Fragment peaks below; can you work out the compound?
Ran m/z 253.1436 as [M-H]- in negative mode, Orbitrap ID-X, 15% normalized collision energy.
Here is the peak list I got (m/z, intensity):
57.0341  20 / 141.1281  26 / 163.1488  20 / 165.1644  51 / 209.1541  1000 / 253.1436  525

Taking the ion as [M-H]-, the neutral mass is 253.1436 + 1.0073 = 254.1509 Da.
Only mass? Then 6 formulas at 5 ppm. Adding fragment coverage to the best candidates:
C9H23ClN4O2 -0.3 ppm, 4%
C8H23N4O3P +0.4 ppm, 4%
C15H23FS +1.7 ppm, 6%
C12H24F2OS -2.8 ppm, 9%
C14H22O4 -3.7 ppm, 100%
The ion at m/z 209.1541 discriminates the candidates: C14H22O4 gives C13H21O2-, while C12H24F2OS offers no subformula.
Best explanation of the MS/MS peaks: C14H22O4 (-3.7 ppm, RDBE 4).
Candidate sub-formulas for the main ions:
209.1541 C13H21O2-, loss of carbon dioxide (CO2)
165.1644 C12H21-, loss of C2O4
Compound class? Lactones / Gamma butyrolactones
Confirmed: C=C1C(=O)OC(CCCCCCCC)C1C(=O)O (C14H22O4).
